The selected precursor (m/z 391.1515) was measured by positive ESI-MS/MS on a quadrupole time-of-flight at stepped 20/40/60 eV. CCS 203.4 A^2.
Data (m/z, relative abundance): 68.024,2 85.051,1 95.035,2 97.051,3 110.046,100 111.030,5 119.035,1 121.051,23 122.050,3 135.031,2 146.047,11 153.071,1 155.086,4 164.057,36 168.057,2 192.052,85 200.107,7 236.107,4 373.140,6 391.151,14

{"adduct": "[M+H]+", "formula": "C20H18N6O3", "smiles": "Cc1cccc(Oc2cccc(NC(=O)CCc3nc(-c4nnc[nH]4)no3)c2)c1"}
